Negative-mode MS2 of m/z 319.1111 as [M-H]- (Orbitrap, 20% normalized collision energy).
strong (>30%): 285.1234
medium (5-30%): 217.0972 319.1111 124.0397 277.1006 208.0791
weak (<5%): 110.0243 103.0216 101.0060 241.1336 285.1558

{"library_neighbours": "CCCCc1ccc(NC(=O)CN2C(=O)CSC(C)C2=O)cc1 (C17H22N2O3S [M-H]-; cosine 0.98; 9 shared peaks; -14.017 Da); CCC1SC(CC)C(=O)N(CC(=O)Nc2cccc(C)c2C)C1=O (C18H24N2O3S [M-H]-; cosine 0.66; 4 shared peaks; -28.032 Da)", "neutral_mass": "320.1195", "formula": "C16H20N2O3S", "fragments": "285.1234 C16H17N2O3-; 277.1006 C14H17N2O2S-; 217.0972 C12H13N2O2-; 124.0397 C6H6NO2-", "groups": "amide, imide, thioether, benzene ring", "smiles": "Cc1cc(C)c(NC(=O)CN2C(=O)CSC(C)C2=O)c(C)c1"}
